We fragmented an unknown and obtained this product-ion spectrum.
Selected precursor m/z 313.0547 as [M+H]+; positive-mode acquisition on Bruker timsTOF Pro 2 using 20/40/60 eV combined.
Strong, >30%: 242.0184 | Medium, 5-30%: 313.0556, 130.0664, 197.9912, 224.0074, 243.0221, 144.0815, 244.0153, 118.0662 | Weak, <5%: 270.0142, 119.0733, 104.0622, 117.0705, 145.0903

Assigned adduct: [M+H]+. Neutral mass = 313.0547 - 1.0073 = 312.0474 Da.
The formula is C13H17BrN2O2 (+0.3 ppm, RDBE 6).
Which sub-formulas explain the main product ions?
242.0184 C10H13BrNO+, loss of C3H5NO
224.0074 C10H11BrN+, loss of C3H7NO2
197.9912 C8H9BrN+, loss of C5H9NO2
144.0815 C10H10N+, loss of C3H8BrNO2
130.0664 C9H8N+, loss of C4H10BrNO2
Likely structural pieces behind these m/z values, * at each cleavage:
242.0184 *N1CCOC(c2ccccc2Br)C1
With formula C13H17BrN2O2, the structure that explains the spectrum is CC(N)C(=O)N1CCOC(c2ccccc2Br)C1.
